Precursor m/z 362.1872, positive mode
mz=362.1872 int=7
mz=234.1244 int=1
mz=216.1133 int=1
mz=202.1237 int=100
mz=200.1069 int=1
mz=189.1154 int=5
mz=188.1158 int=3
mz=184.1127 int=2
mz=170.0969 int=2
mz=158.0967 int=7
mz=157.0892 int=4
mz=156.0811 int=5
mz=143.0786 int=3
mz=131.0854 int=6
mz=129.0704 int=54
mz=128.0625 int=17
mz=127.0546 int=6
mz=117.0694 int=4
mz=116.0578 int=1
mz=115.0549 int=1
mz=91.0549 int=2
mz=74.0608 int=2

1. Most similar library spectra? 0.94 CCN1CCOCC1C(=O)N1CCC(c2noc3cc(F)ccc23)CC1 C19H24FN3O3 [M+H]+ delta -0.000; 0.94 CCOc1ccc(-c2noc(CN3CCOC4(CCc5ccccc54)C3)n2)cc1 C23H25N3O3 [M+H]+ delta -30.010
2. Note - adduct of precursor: [M+H]+
3. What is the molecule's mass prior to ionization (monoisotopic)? 361.1790
4. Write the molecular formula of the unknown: C22H23N3O2
5. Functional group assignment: tertiary amine, benzene ring, morpholine
6. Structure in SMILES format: Cc1ccccc1-c1noc(CN2CCOC3(CCc4ccccc43)C2)n1
7. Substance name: 4'-{[3-(2-methylphenyl)-1,2,4-oxadiazol-5-yl]methyl}-2,3-dihydrospiro[indene-1,2'-morpholine]
8. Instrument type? Bruker timsTOF Pro 2
9. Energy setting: 20/40/60 eV combined
10. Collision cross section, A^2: 191.6
